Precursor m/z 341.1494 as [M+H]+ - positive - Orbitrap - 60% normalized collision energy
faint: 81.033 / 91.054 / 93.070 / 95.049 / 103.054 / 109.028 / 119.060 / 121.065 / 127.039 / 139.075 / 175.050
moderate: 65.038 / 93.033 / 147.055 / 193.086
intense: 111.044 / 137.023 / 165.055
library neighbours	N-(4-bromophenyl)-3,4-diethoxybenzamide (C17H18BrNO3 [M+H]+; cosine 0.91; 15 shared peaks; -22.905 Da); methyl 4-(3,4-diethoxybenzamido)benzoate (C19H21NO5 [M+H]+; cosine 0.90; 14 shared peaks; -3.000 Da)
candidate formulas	C19H20N2O4 (-0.5 ppm), C16H24ClF3O2 (+1.3 ppm), C11H22ClFN6O3 (-1.4 ppm); 30 CHNOPSFCl formulas within 5 ppm
formula	C19H20N2O4
fragments	193.086 C11H13O3+, 165.055 C9H9O3+, 147.055 C8H7N2O+, 119.060 C7H7N2+, 93.070 C7H9+
smiles	CCOc1ccc(C(=O)Nc2ccc3c(c2)CC(=O)N3)cc1OCC
